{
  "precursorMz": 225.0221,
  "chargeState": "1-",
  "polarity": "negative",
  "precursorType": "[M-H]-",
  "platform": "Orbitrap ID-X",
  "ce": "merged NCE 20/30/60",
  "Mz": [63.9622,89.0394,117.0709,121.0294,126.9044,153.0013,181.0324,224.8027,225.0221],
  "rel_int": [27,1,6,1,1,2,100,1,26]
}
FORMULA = C10H10O4S
FRAGMENTS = 181.0324 C9H9O2S-, 117.0709 C9H9-, 63.9622 O2S-
SMILES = O=C(O)c1ccc2c(c1)CCCS2(=O)=O
